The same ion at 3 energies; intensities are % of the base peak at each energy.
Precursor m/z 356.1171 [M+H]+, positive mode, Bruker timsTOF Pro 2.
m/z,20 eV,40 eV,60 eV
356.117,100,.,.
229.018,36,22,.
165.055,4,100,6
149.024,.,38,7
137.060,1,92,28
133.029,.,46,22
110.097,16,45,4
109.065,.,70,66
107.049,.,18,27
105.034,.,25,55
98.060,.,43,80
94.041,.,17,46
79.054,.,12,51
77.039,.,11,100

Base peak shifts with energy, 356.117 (C16H22NO6S+) first, then 77.039 (C6H5+) at the top of the ramp.
List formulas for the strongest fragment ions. 229.018 C9H9O5S+; 165.055 C9H9O3+; 149.024 C8H5O3+; 137.060 C8H9O2+; 133.029 C8H5O2+; 110.097 C7H12N+; 109.065 C7H9O+; 107.049 C7H7O+
Give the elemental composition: C16H21NO6S
Translate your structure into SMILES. C1CCC2C1OCCN2S(=O)(=O)c1ccc(OC)c(CC(=O)O)c1
